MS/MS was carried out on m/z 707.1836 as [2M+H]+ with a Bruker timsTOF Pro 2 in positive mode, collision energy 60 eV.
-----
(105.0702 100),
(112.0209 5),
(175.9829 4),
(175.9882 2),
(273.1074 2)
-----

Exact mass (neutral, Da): 353.0868
Molecular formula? C15H19N3O3S2
Interpreted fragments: 175.9829 C5H6NO2S2+; 112.0209 C5H6NS+; 105.0702 C8H9+
From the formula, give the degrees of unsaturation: 8
Give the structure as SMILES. c1(CNC(=O)N(C)Cc2ccc(C)cc2)ccc(S(N)(=O)=O)s1
